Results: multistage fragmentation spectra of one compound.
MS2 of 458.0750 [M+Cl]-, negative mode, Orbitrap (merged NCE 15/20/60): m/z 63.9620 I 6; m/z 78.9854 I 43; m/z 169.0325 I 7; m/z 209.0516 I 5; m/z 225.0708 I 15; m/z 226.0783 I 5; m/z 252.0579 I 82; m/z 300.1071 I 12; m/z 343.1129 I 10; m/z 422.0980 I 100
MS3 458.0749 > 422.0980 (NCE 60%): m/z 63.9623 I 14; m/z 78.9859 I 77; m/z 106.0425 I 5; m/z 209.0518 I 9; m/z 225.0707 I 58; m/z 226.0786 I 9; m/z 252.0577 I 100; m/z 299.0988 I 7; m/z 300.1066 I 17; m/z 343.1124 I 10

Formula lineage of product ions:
C22H18ClFN3O3S- -(ClH)-> C22H17FN3O3S-
Which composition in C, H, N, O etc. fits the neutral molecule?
C22H18FN3O3S
Deduced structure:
Cc1ccc(S(C)(=O)=O)cc1C(=O)Nc1ccc(-c2nc3c(F)cccc3[nH]2)cc1
